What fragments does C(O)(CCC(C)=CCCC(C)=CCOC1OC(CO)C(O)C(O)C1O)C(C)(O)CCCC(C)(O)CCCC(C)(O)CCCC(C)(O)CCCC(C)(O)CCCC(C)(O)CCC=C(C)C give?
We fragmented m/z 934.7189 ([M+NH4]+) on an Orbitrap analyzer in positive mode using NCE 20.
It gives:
**Major, > 30 %** 629.565 127.111 109.101 149.132 163.148 153.127 203.179 135.117 217.195 95.085 123.117 177.164
**Moderate, 5–30 %** 121.101 231.211 189.164 143.106
